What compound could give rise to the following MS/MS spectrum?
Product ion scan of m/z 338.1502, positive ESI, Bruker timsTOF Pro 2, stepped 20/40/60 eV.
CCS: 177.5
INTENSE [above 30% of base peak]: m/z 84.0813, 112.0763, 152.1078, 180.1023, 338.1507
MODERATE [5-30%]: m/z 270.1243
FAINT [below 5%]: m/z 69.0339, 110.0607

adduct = [M+H]+
neutral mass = 337.1426
fragments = 270.1243 C15H16N3O2+, 152.1078 C9H14NO+, 112.0763 C6H10NO+, 110.0607 C6H8NO+, 84.0813 C5H10N+
diagnostic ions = 84.0813 = tetrahydropyridinium (piperidine type)
formula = C19H19N3O3
rdbe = 12
smiles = O=C(C1CC1)N1CCCC(c2nc(-c3cc4ccccc4o3)no2)C1
name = 3-[3-(1-benzofuran-2-yl)-1,2,4-oxadiazol-5-yl]-1-cyclopropanecarbonylpiperidine
